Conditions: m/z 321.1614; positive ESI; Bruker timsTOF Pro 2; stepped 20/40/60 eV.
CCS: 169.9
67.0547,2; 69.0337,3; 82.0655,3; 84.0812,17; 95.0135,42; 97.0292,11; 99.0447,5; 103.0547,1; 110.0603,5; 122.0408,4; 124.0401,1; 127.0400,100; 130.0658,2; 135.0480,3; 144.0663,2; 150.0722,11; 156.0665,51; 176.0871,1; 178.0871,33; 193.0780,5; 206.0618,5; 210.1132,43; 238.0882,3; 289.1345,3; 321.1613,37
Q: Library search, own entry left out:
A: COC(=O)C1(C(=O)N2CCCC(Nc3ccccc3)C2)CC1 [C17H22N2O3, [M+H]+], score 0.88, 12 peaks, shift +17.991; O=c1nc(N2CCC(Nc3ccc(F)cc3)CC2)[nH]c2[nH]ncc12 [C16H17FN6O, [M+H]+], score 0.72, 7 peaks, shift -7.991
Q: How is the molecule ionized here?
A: [M+H]+
Q: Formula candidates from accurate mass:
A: C12H24F4N2OS (-1.3 ppm), C17H21FN2O3 (+1.6 ppm), C14H22F2N2O4 (-2.0 ppm); 34 CHNOPSFCl formulas within 10 ppm
Q: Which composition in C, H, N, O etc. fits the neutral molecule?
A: C17H21FN2O3
Q: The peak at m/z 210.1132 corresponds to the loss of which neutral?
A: C6H6FN
Q: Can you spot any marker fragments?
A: 84.0812 = tetrahydropyridinium (piperidine type)
Q: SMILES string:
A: COC(=O)C1(C(=O)N2CCC(Nc3ccccc3F)CC2)CC1
Q: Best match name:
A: methyl 1-{4-[(2-fluorophenyl)amino]piperidine-1-carbonyl}cyclopropane-1-carboxylate
